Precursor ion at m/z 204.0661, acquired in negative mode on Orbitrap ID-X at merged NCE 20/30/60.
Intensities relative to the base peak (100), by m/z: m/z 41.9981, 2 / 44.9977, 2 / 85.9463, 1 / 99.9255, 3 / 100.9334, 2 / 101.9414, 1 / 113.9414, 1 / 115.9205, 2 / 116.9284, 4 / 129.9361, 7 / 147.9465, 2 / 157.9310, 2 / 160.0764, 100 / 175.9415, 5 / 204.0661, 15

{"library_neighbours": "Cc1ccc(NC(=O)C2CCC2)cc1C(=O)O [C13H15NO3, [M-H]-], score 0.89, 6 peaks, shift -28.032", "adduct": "[M-H]-", "neutral_mass": "205.0739", "candidate_formulas": "C9H13F2NS (-1.5 ppm), C6H12ClN5O (+1.7 ppm), C11H11NO3 (-2.5 ppm); 5 CHNOPSFCl formulas within 5 ppm", "formula": "C11H11NO3", "fragments": "160.0764 C10H10NO-", "neutral_losses": "CO2 (carbon dioxide) to 160.0764", "smiles": "c1(C(=O)NC2CC2)ccc(C(=O)O)cc1"}
